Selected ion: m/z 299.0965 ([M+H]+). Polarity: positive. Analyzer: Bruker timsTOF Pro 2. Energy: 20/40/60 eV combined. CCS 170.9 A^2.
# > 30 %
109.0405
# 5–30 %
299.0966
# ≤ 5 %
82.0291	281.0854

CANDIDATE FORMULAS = C15H14N4OS (+1.3 ppm), C9H16ClF5N2O (+7.0 ppm), C11H16F2O7 (+9.4 ppm); 45 CHNOPSFCl formulas within 10 ppm
FORMULA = C15H14N4OS
FRAGMENTS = 281.0854 C15H13N4S+, 109.0405 C5H5N2O+
NEUTRAL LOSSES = H2O (water) to 281.0854
SMILES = Cn1cc(C(=O)Nc2nc(Cc3ccccc3)cs2)cn1
